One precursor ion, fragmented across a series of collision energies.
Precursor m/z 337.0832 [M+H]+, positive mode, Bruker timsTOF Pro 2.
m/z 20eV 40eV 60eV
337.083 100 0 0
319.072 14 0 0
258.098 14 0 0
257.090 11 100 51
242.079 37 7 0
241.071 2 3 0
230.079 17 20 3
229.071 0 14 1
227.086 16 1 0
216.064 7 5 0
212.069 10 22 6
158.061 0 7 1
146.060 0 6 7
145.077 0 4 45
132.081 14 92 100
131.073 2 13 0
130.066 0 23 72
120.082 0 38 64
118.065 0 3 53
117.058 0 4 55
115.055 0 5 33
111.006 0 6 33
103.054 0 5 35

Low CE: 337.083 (C13H16F3N2O3S+) most intense. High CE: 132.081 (C9H10N+) most intense.
Give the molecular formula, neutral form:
C13H15F3N2O3S
Which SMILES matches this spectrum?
CS(=O)(=O)N1CCc2c(cccc2NC(=O)CC(F)(F)F)C1
